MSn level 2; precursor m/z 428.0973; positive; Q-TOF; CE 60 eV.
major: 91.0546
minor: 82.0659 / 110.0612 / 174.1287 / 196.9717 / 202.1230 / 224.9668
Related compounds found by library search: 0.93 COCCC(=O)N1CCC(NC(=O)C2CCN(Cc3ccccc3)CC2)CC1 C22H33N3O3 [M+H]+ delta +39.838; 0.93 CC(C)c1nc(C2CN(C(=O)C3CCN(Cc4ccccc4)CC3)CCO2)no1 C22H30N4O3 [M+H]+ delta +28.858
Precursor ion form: [M+H]+
Provide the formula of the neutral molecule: C21H22BrN3O2
Is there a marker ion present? 91.0546 = benzyl/tropylium
SMILES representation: O=C1CN(C(=O)C2CCCN(Cc3ccccc3)C2)c2ccc(Br)cc2N1
